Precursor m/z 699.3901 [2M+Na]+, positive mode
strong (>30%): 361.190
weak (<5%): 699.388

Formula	C18H27FN2O3
Fragments	361.190 C18H27FN2NaO3+
Rdbe	6
Smiles	CCN(CC1CCCO1)C(=O)NCc1ccc(OC(C)C)c(F)c1
Instrument	Bruker timsTOF Pro 2
Collision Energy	20/40/60 eV combined
Ccs	258.5
